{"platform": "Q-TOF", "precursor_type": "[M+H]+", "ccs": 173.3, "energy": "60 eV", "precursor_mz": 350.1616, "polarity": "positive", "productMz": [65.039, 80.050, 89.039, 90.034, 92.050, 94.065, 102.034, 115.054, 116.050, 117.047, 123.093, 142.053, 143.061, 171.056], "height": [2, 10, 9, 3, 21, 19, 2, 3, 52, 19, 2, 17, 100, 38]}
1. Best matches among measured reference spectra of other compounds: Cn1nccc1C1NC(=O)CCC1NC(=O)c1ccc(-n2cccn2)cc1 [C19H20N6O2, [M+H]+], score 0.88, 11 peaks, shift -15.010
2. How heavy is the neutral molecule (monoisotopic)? 349.1539
3. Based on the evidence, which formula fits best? C19H19N5O2
4. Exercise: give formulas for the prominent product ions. 171.056 C10H7N2O+, 143.061 C9H7N2+, 116.050 C8H6N+
5. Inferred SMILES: CN(Cc1cccnc1)C(=O)CNC(=O)c1cccc(-n2cccn2)c1
